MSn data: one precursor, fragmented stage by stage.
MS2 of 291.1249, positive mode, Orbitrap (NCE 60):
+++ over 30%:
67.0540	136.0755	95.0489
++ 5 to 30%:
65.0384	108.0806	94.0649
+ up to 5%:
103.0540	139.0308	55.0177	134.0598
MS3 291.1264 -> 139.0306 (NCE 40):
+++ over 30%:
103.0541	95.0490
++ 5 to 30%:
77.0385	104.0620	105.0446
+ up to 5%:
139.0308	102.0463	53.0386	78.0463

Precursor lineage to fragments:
C16H20ClN2O+ -(C8H12N2O)-> C8H8Cl+
1. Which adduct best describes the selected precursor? [M+H]+
2. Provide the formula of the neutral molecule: C16H19ClN2O
3. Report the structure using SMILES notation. Cc1nc2c(o1)CCCC2NC(C)c1ccccc1Cl
